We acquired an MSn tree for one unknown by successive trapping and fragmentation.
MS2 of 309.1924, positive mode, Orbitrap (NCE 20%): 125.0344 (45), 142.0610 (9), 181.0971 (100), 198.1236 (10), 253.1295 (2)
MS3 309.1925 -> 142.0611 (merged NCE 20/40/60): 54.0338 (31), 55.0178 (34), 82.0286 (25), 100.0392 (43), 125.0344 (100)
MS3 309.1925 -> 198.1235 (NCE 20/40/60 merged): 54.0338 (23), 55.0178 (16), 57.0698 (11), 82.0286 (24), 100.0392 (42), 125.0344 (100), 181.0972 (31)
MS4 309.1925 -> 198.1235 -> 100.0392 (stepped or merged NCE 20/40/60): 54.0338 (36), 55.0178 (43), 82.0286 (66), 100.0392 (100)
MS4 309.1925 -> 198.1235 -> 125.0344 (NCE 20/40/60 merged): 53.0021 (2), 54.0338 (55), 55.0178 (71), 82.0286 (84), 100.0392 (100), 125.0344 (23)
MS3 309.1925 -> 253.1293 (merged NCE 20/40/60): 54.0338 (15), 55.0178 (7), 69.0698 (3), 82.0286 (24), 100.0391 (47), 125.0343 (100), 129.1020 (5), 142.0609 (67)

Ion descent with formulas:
C15H25N4O3+ -(C10H17NO)-> C5H8N3O2+
C15H25N4O3+ -(C6H9NO)-> C9H16N3O2+ -(C4H11N)-> C5H5N2O2+
C15H25N4O3+ -(C4H8)-> C11H17N4O3+
Q: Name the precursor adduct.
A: [M+H]+
Q: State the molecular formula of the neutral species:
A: C15H24N4O3
Q: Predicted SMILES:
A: CC(C)(C)n1cc(CNC(=O)NCC2CCC2)c(=O)[nH]c1=O
